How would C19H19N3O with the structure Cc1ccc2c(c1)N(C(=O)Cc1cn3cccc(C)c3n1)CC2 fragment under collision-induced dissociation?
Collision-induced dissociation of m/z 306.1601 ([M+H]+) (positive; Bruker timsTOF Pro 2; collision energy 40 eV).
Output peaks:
MAJOR (above 30% of base peak):
145.0768 [C9H9N2+]
MODERATE (5-30%):
173.0717 [C10H9N2O+] / 119.0620 [C7H7N2+]
MINOR (below 5%):
134.0970 [C9H12N+]
Ion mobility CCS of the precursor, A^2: 177.1
